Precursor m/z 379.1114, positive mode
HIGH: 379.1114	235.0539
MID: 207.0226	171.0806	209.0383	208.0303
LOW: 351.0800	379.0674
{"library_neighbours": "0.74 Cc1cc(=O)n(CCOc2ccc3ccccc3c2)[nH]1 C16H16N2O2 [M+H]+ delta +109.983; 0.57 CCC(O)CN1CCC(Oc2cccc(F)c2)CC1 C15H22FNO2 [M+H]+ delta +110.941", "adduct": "[M+H]+", "formula": "C21H18N2O3S", "fragments": "235.0539 C11H11N2O2S+; 208.0303 C9H8N2O2S+; 207.0226 C9H7N2O2S+; 171.0806 C12H11O+", "smiles": "O=C(O)Cn1c(SCCOc2cccc3ccccc23)nc2ccccc21", "instrument": "Orbitrap ID-X", "collision_energy": "NCE 20"}
